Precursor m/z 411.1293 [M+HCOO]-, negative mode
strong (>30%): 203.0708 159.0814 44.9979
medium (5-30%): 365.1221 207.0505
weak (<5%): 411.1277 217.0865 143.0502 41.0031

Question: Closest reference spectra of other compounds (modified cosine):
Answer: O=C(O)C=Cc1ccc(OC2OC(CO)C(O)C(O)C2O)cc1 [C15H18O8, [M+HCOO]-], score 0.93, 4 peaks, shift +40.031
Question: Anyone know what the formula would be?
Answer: C18H22O8
Question: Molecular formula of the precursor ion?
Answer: C19H23O10-
Question: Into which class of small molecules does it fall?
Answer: Organooxygen compounds / Carbohydrates and carbohydrate conjugates
Question: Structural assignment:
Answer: C=C(C)C1Cc2cc(C(=O)OC3OC(CO)C(O)C(O)C3O)ccc2O1
Question: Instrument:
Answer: Orbitrap ID-X, MSn scans merged into one pseudo-MS2
Question: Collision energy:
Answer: stepped or merged NCE 15/20/40/60
